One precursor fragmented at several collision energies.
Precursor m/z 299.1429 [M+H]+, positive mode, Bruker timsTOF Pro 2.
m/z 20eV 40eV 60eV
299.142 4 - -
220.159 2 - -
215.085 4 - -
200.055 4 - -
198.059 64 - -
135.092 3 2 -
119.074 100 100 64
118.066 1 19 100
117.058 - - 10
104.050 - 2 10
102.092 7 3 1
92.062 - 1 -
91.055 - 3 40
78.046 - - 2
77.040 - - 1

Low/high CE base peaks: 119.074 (C8H9N+) / 118.066 (C8H8N+).
Q: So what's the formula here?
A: C14H22N2O3S
Q: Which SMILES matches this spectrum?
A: c1cccc(C(C)NC(=O)C(C)CC)c1NS(C)(=O)=O
